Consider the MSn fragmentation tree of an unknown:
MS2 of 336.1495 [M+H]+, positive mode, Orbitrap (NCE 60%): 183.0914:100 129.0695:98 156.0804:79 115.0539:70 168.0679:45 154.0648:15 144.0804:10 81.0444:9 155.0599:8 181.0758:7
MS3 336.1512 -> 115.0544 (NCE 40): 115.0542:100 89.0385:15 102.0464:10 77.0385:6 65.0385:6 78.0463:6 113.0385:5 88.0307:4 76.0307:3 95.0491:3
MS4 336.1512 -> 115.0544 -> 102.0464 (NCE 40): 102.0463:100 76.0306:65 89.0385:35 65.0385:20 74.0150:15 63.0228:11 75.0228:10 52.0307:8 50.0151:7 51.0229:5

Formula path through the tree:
C20H19FN3O+ -(C11H12FN3O)-> C9H7+ -(CH)-> C8H6+
Chemical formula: C20H18FN3O
SMILES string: O=C(Cc1ccccc1F)N1CCc2[nH]cnc2C1c1ccccc1
Identity: 2-(2-FLUOROPHENYL)-1-{4-PHENYL-1H,4H,5H,6H,7H-IMIDAZO[4,5-C]PYRIDIN-5-YL}ETHAN-1-ONE
